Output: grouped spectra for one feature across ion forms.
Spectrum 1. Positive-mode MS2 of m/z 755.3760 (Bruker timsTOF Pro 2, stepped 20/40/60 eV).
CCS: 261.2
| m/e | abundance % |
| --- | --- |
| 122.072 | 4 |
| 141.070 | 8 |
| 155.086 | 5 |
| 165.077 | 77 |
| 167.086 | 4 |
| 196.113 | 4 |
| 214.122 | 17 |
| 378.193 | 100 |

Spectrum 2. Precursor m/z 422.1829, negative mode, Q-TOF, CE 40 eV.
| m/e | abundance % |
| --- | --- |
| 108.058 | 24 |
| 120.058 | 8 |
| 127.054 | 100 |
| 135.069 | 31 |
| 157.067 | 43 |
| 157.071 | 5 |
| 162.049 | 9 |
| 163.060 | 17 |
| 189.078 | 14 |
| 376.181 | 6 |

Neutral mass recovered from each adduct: 377.1844 from 755.3760 as [2M+H]+; 377.1847 from 422.1829 as [M+HCOO]-.
FORMULA	C21H23N5O2
FRAGMENTS	from the [M+HCOO]- precursor, 189.078 C9H9N4O-, 157.067 C11H9O-, 135.069 C6H7N4-, 127.054 C10H7-, 108.058 C5H6N3-
NAME	3-[(naphthalen-1-yl)methoxy]-N-({5H,6H,7H-pyrrolo[2,1-c][1,2,4]triazol-3-yl}methyl)azetidine-1-carboxamide
SMILES	O=C(NCc1nnc2n1CCC2)N1CC(OCc2cccc3ccccc23)C1
